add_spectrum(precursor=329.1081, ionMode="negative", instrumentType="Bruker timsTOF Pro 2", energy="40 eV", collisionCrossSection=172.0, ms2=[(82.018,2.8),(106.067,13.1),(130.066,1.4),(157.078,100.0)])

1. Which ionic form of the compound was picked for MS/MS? [M-H]-
2. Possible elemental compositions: C14H12F2N8 (+0.2 ppm), C16H18N4O2S (+1.0 ppm), C18H19ClN2O2 (+5.7 ppm), C10H20F2N4O4S (-5.9 ppm), C20H20ClFO (-10.0 ppm); 65 CHNOPSFCl formulas within 10 ppm
3. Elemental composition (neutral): C16H18N4O2S
4. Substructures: sulfone; benzene ring; imidazole; pyrazole
5. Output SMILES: Cc1cccc(-n2ccnc2S(=O)(=O)CCCc2cn[nH]c2)c1
